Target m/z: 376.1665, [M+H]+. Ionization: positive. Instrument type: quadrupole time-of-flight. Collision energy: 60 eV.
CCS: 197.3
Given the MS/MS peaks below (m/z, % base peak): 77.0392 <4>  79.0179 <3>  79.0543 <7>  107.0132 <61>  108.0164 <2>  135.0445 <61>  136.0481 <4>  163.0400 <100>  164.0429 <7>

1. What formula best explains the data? C22H21N3O3
2. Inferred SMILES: Cc1c(C2CC2)nn(-c2ccccc2)c1NC(=O)c1ccc2c(c1)OCCO2
